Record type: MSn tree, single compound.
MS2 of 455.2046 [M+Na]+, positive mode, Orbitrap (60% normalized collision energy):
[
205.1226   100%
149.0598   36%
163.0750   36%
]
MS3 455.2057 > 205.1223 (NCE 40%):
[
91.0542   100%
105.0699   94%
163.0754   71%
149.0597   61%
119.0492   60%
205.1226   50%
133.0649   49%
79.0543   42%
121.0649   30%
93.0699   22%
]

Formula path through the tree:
C24H32NaO7+ -(C11H15NaO5)-> C13H17O2+
Formula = C24H32O7
Class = Phenylpropanoids and polyketides > Tannins > Hydrolyzable tannins
Name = Schisandrin
Smiles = COc1cc2c(c(OC)c1OC)-c1c(cc(OC)c(OC)c1OC)CC(C)(O)C(C)C2
